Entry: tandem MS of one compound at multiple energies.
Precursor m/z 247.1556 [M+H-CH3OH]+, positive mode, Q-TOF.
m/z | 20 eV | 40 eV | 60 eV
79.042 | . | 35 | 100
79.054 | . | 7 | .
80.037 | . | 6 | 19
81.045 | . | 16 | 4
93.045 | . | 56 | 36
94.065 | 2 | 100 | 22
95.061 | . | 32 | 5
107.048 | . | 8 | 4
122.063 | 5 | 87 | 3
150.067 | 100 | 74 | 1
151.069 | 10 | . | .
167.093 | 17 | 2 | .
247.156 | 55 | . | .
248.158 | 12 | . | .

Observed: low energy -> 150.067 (C7H8N3O+) base peak; high energy -> 79.042 (C5H5N+) base peak.
Determine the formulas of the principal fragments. 167.093 C7H11N4O+; 150.067 C7H8N3O+; 94.065 C6H8N+; 93.045 C5H5N2+; 81.045 C4H5N2+; 80.037 C4H4N2+; 79.042 C5H5N+
Which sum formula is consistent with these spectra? C14H22N4O2
Identity: 6-(dimethylamino)-N-[1-(1-methoxycyclobutyl)ethyl]pyridazine-3-carboxamide
Putative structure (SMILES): c1(N(C)C)ccc(C(=O)NC(C)C2(OC)CCC2)nn1
